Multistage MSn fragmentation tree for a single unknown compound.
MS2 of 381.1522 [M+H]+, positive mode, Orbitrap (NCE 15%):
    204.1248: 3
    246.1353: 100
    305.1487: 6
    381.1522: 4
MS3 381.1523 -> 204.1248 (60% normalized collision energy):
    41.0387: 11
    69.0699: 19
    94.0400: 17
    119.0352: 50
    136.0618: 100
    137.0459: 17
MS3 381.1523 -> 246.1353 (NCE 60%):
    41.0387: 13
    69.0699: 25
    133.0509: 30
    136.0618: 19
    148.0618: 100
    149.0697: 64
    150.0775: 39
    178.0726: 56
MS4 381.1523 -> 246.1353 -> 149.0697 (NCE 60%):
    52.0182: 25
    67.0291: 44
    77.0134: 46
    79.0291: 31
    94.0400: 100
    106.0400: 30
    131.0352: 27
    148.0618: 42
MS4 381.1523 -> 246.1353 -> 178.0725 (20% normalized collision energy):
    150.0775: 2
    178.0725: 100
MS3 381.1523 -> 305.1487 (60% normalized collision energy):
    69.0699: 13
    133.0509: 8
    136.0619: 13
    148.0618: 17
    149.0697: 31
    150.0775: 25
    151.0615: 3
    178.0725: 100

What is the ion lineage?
C15H21N6O6+ -(C5H7NO6)-> C10H14N5+
C15H21N6O6+ -(C3H5NO5)-> C12H16N5O+ -(C6H9O)-> C6H7N5+
C15H21N6O6+ -(C3H5NO5)-> C12H16N5O+ -(C5H8)-> C7H8N5O+
C15H21N6O6+ -(CH2NO3)-> C14H19N5O3+
Question: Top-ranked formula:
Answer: C15H20N6O6
Question: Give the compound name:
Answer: Trabodenoson
Question: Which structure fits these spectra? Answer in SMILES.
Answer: O=[N+]([O-])OCC1OC(n2cnc3c(NC4CCCC4)ncnc32)C(O)C1O
